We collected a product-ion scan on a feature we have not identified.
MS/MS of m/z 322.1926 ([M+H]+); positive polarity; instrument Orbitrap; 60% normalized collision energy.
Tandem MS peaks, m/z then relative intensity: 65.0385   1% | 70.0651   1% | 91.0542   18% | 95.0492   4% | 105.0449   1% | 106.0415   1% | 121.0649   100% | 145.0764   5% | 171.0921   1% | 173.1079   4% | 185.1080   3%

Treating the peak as [M+H]+ leaves a neutral of 322.1926 - 1.0073 = 321.1853 Da.
5 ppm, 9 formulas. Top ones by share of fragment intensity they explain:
C17H24FN3O2 +0.2 ppm, 100%
C18H28NO2P -1.4 ppm, 90%
C19H28ClNO -1.9 ppm, 90%
C20H23N3O +3.8 ppm, 100%
Equal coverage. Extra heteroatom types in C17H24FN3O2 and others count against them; C20H23N3O stands (+3.8 ppm, RDBE 11).
Interpretation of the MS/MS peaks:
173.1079 C11H13N2+, loss of C9H11NO
145.0764 C9H9N2+, loss of C11H15NO
121.0649 C8H9O+, loss of C12H15N3; methoxybenzyl
95.0492 C6H7O+, loss of C14H17N3
91.0542 C7H7+, loss of C13H17N3O; benzyl/tropylium
We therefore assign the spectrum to O(C)c1ccc(CN2CCCC(c3nc4ccccc4[nH]3)C2)cc1, a compound of formula C20H23N3O.
